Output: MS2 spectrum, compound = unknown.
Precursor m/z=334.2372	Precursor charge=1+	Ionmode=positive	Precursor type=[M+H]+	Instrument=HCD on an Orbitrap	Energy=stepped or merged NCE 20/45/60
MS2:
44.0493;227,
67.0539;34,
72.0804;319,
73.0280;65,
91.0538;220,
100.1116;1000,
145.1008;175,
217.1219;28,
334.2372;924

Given [M+H]+, one obtains M = 334.2372 - 1.0073 = 333.2299 Da.
Formula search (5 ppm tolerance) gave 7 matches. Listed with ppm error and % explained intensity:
C15H32ClN5O +1.2 ppm, 78%
C20H31NO3 -1.4 ppm, 100%
C14H32N5O2P +1.7 ppm, 80%
C13H28FN7O2 +3.2 ppm, 81%
C17H32FNO4 -4.8 ppm, 80%
In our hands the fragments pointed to C20H31NO3: -1.4 ppm, RDBE 6.
Peak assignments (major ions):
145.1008 C11H13+, loss of C9H19NO3
100.1116 C6H14N+, loss of C14H18O3
91.0538 C7H7+, loss of C13H25NO3
72.0804 C4H10N+, loss of C16H22O3
44.0493 C2H6N+, loss of C18H26O3
Substructure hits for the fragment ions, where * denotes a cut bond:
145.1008 *C1(c2ccccc2)CCCC1
100.1116 *CCN(CC)CC
72.0804 *N(CC)CC
Assign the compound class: Benzene and substituted derivatives
Everything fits carbetapentane, C20H31NO3, SMILES C(COCCN(CC)CC)OC(=O)C1(c2ccccc2)CCCC1.
